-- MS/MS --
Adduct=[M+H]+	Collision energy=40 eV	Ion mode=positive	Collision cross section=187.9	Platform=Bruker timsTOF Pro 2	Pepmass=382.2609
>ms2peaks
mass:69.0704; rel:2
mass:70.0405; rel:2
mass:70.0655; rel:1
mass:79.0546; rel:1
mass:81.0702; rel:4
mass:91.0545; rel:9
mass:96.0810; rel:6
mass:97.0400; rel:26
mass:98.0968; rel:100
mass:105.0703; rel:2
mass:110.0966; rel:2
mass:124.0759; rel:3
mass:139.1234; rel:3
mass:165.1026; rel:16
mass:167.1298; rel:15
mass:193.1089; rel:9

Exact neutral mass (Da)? 381.2529. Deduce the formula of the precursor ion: C22H32N5O+. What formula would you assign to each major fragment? 165.1026 C9H13N2O+; 98.0968 C6H12N+; 97.0400 C4H5N2O+. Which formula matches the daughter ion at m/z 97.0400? C4H5N2O+. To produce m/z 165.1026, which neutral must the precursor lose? C13H19N3. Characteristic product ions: 91.0545 = benzyl/tropylium. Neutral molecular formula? C22H31N5O. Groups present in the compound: urea; benzene ring; piperidine. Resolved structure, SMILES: O=C(NCC1(Cc2ccccc2)CCCC1)N1CCC(Cn2ccnn2)CC1.
